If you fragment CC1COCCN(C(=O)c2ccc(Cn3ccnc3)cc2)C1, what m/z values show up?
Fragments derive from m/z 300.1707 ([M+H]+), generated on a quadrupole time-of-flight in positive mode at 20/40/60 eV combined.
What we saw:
**big peaks, > 30 %** 91.055 [C7H7+], 232.134 [C14H18NO2+], 300.171 [C17H22N3O2+]
**mid-size peaks, 5–30 %** 204.139 [C13H18NO+], 90.047 [C7H6+], 114.092 [C6H12NO+], 118.042, 105.070, 161.063
**small peaks, ≤ 5 %** 117.065, 146.061 [C9H8NO+], 119.049 [C8H7O+]
CCS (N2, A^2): 183.8
